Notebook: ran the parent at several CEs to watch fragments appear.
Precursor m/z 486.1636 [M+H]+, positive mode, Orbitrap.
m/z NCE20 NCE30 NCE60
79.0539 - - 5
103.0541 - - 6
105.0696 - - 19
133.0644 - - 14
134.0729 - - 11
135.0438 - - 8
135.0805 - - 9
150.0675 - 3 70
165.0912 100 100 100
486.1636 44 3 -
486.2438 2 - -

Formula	C25H22F3N3O4
Smiles	COc1ccc(CCn2c(=O)c3ncccc3n(Cc3cccc(C(F)(F)F)c3)c2=O)cc1OC
